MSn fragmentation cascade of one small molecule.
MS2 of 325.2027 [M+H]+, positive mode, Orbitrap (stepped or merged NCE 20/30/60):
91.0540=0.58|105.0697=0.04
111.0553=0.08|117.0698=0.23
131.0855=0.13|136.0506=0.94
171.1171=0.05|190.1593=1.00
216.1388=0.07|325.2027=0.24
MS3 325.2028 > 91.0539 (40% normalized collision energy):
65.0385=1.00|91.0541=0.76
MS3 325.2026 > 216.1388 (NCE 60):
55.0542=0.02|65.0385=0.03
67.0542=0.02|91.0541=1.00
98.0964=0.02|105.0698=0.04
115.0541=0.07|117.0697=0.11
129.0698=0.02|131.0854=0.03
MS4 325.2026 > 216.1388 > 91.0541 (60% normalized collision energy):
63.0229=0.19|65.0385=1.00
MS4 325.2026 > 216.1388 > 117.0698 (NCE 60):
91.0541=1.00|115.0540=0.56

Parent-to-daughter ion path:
C19H25N4O+ -(C12H18N4O)-> C7H7+
C19H25N4O+ -(C5H7N3)-> C14H18NO+ -(C7H11NO)-> C7H7+
C19H25N4O+ -(C5H7N3)-> C14H18NO+ -(C5H9NO)-> C9H9+
FORMULA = C19H24N4O
SMILES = c1ccccc1CCC1CCN(C(=O)Nc2ccnnc2C)CC1
